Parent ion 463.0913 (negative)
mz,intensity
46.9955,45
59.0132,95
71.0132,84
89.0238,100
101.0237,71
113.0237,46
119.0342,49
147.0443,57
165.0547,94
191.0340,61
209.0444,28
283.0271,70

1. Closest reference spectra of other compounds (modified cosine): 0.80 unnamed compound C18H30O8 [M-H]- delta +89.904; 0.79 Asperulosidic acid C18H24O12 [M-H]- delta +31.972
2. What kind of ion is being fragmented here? [M-H]-
3. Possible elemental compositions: C18H24O12S (-0.6 ppm), C12H20ClF3N8O4S (+3.6 ppm), C13H26FN4O7PS2 (+4.6 ppm); 203 CHNOPSFCl formulas within 5 ppm
4. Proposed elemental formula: C18H24O12S
5. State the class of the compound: Lipids and lipid-like molecules / Prenol lipids
6. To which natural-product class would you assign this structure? Terpenoids; Monoterpenoids; Iridoids monoterpenoids
7. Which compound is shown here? paederosidic acid
8. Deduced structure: CSC(=O)OCC1=CC(O)C2C(C(=O)O)=COC(OC3OC(CO)C(O)C(O)C3O)C12
9. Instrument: Orbitrap ID-X
10. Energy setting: 30% (normalized)
